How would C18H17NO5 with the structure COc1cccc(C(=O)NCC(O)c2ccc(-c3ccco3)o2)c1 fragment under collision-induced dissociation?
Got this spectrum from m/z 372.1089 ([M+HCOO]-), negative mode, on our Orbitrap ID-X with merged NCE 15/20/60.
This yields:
# big peaks
44.9977, 192.0657, 326.1024
# mid-size peaks
79.0183, 84.0085
# small peaks
41.9980, 105.0339, 164.0708
